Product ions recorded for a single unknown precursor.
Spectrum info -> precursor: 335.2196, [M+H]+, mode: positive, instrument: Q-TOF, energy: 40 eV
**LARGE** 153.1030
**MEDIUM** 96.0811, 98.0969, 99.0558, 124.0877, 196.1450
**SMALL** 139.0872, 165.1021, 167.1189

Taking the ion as [M+H]+, the neutral mass is 335.2196 - 1.0073 = 334.2123 Da.
Within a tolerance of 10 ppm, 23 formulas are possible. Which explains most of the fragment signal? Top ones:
C13H27FN6O3 -1.6 ppm, 99%
C16H26N6O2 +1.8 ppm, 100%
C14H31N4O3P -3.2 ppm, 99%
C13H30N6O2S -8.3 ppm, 99%
Most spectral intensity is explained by C16H26N6O2; it sits at +1.8 ppm with RDBE 7.
Identify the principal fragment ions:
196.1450 C10H18N3O+, loss of C6H9N3O
153.1030 C8H13N2O+, loss of C8H14N4O
124.0877 C6H10N3+, loss of C10H17N3O2
99.0558 C4H7N2O+, loss of C12H20N4O
96.0811 C6H10N+, loss of C10H17N5O2
Substructure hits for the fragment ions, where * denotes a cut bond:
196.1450 *CN1CCC(N2CCN(C)C2=O)CC1
99.0558 *N1CCN(C)C1=O
96.0811 *CN1CCC(*)CC1
All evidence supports C16H26N6O2 with the connectivity Cc1cc(NC(=O)CN2CCC(N3CCN(C)C3=O)CC2)n(C)n1.
Some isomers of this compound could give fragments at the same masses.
